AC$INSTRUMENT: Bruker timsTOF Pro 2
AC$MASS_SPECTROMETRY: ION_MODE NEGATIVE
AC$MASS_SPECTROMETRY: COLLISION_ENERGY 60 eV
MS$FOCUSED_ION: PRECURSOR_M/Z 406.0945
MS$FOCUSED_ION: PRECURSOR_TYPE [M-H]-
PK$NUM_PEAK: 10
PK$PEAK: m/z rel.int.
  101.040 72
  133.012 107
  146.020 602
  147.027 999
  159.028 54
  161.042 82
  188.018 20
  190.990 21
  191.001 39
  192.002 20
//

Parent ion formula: C23H20NO2S2-
Interpret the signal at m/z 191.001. C10H7S2-
Neutral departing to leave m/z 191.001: C13H13NO2
Formula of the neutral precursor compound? C23H21NO2S2
What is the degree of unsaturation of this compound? 14
Any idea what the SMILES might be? CC(NC(=O)c1sc2ccccc2c1CS(C)=O)c1ccc2ccccc2c1
